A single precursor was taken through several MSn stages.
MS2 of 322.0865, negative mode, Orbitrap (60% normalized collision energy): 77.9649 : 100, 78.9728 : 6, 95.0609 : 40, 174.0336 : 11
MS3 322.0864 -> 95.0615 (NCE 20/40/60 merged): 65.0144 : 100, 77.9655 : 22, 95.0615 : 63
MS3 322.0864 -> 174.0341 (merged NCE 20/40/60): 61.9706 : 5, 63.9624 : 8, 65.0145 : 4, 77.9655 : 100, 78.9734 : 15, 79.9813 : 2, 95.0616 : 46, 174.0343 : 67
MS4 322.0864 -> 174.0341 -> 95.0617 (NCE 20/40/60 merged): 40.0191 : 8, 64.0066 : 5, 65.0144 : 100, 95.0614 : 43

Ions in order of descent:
C14H16N3O4S- -(C9H9NO4S)-> C5H7N2-
C14H16N3O4S- -(C9H8O2)-> C5H8N3O2S- -(HNO2S)-> C5H7N2-
- Ion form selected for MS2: [M-H]-
- Empirical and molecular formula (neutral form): C14H17N3O4S
- Tentative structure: Cc1c(S(=O)(=O)NCC(C(=O)O)c2ccccc2)cnn1C
